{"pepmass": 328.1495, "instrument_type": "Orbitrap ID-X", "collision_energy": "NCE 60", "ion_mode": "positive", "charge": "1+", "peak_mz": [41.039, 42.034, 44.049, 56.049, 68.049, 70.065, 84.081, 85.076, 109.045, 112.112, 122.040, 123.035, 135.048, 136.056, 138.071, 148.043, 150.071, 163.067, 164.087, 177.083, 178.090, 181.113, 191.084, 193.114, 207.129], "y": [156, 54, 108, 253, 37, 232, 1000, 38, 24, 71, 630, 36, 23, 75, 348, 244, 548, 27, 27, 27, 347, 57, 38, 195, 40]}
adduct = [M+H]+
formula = C15H22FN3O2S
smiles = O=S(=O)(NCCN1CCN(c2ccc(F)cc2)CC1)C1CC1
